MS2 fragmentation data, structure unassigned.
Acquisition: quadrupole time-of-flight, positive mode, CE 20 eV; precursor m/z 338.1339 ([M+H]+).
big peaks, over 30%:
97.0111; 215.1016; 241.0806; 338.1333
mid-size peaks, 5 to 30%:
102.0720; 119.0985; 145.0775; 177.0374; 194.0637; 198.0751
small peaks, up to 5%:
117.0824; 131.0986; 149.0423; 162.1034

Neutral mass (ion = [M+H]+): 338.1339 - 1.0073 = 337.1266 Da.
Mass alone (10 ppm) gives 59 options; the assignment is C16H20FN3O2S, error +1.8 ppm, RDBE 8.
Proposed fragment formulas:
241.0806 C11H14FN2OS+, loss of C5H7NO
215.1016 C10H16FN2S+, loss of C6H5NO2
198.0751 C10H13FNS+, loss of C6H8N2O2
119.0985 C5H12FN2+, loss of C11H9NO2S
97.0111 C5H5S+, loss of C11H16FN3O2
Structure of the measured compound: 3-{[(2S,4S)-4-fluoro-1-[(thiophen-2-yl)methyl]pyrrolidin-2-yl]methyl}-1-[(furan-3-yl)methyl]urea, C16H20FN3O2S, O=C(NCc1ccoc1)NCC1CC(F)CN1Cc1cccs1.
